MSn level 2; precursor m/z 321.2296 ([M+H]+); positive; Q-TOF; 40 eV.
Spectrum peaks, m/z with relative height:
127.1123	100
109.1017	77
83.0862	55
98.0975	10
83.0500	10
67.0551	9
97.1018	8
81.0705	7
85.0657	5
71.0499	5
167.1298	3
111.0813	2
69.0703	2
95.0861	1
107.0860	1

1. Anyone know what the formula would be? C17H28N4O2
2. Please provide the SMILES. CC(C)(C(=O)N1CCCC(Cn2cncn2)C1)C1CCOCC1
